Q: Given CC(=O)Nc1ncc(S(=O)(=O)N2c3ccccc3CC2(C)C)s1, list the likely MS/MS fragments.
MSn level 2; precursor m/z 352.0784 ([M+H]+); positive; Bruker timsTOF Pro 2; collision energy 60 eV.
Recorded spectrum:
72.998 ... 5; 74.006 ... 3; 77.039 ... 3; 100.009 ... 6; 101.017 ... 46; 103.013 ... 3; 105.070 ... 9; 115.055 ... 3; 117.058 ... 11; 130.066 ... 54; 131.074 ... 100; 132.081 ... 44; 144.082 ... 4; 145.086 ... 3; 146.097 ... 16; 156.081 ... 3; 164.979 ... 5; 171.098 ... 3; 190.057 ... 4; 230.076 ... 10
CCS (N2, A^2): 179.8
